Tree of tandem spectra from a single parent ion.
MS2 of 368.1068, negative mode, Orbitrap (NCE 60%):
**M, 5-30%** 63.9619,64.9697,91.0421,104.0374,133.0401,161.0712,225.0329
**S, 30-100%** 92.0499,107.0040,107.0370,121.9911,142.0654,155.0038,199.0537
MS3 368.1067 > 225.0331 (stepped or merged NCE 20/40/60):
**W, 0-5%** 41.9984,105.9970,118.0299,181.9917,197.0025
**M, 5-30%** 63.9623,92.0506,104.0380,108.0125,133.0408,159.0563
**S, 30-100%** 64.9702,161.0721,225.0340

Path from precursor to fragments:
C19H18N3O3S- -(C10H9N)-> C9H9N2O3S-
Q: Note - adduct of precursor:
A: [M-H]-
Q: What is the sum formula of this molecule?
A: C19H19N3O3S
Q: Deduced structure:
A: CCNS(=O)(=O)c1ccc(NC(=O)Nc2cccc3ccccc23)cc1
